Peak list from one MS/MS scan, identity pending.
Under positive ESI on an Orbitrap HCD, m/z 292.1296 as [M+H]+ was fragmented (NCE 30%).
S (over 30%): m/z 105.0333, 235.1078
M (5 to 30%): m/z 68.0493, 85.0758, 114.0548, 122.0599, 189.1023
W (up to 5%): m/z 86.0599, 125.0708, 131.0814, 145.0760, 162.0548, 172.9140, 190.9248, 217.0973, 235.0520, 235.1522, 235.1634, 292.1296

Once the [M+H]+ adduct is accounted for, M = 292.1296 - 1.0073 = 291.1223 Da.
My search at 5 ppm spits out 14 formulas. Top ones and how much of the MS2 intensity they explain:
C14H17N3O4 +1.4 ppm, 98%
C12H19F2N3OS +2.2 ppm, 85%
C9H18ClN7O2 +4.4 ppm, 78%
C8H18N7O3P +5.0 ppm, 98%
Tie-break: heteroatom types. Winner C14H17N3O4 (+1.4 ppm, RDBE 8); runner-up C8H18N7O3P needs more element kinds.
Assigned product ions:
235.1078 C12H15N2O3+, loss of C2H3NO
189.1023 C11H13N2O+, loss of C3H5NO3
122.0599 C7H8NO+, loss of C7H10N2O3
114.0548 C5H8NO2+, loss of C9H10N2O2
105.0333 C7H5O+, loss of C7H13N3O3; benzoyl
85.0758 C4H9N2+, loss of C10H9NO4
68.0493 C4H6N+, loss of C10H12N2O4
Interpreted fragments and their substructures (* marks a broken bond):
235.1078 *N1CC(NC(=O)c2ccccc2)CC1C(=O)O
189.1023 *C1CC(NC(=O)c2ccccc2)CN1*
122.0599 *NC(=O)c1ccccc1
114.0548 *C1CC(C(=O)O)N(*)C1
Top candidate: Danegaptide, C14H17N3O4, SMILES NCC(=O)N1CC(NC(=O)c2ccccc2)CC1C(=O)O
Any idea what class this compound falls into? Organic acids and derivatives / Carboxylic acids and derivatives
